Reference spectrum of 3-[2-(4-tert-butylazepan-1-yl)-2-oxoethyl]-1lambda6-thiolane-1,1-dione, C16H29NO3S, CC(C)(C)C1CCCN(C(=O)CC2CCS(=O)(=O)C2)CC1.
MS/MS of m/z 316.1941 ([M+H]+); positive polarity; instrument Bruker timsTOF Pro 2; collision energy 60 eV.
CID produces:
picco 84.0448: 8 | picco 98.0966: 7 | picco 133.0316: 6 | picco 154.1597: 6 | picco 156.1753: 10 | picco 166.1229: 15 | picco 194.1911: 17 | picco 222.1860: 100
Collision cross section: 177.0
